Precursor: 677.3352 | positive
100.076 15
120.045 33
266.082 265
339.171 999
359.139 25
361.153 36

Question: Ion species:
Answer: [2M+H]+
Question: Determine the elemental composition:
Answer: C20H22N2O3
Question: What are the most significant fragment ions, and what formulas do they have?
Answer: 339.171 C20H23N2O3+, 266.082 C16H12NO3+, 120.045 C7H6NO+
Question: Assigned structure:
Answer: CCN(CC)C(=O)c1ccc(NC(=O)C2Cc3ccccc3O2)cc1
Question: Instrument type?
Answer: Bruker timsTOF Pro 2
Question: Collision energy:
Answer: stepped 20/40/60 eV
Question: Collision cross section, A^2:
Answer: 262.7
